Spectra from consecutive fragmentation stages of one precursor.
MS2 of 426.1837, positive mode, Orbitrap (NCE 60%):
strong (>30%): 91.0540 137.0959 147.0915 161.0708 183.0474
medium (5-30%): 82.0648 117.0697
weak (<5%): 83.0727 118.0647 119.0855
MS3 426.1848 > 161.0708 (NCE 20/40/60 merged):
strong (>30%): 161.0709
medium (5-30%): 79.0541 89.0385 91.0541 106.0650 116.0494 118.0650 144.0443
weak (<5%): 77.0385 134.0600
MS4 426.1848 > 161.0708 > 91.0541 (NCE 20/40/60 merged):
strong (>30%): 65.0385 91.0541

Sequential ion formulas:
C23H28N3O3S+ -(C14H19NO2S)-> C9H9N2O+ -(C2H2N2O)-> C7H7+
ADDUCT	[M+H]+
FORMULA	C23H27N3O3S
NAME	8-METHYL-3-[1-(4-PROPYLBENZENESULFONYL)PIPERIDIN-4-YL]-3,4-DIHYDROQUINAZOLIN-4-ONE
SMILES	Cc1cccc2c(=O)n(C3CCN(S(=O)(=O)c4ccc(CCC)cc4)CC3)cnc12
